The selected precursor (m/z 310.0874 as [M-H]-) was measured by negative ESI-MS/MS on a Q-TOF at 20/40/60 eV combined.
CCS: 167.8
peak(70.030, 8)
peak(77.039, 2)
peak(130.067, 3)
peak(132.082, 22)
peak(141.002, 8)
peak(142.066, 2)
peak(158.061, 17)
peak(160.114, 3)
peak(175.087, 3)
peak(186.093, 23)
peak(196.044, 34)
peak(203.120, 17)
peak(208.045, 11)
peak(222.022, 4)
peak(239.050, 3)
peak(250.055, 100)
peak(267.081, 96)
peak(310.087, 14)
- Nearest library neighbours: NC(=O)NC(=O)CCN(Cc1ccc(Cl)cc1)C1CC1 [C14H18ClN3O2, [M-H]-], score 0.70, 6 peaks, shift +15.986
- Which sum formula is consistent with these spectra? C13H17N3O4S
- Assign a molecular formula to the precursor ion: C13H16N3O4S-
- Key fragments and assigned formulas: 267.081 C12H15N2O3S-, 250.055 C12H12NO3S-, 196.044 C9H10NO2S-, 186.093 C12H12NO-, 132.082 C9H10N-
- Sum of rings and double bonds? 7
- Putative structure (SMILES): NC(=O)NC(=O)CCN1CCS(=O)(=O)c2ccccc2C1
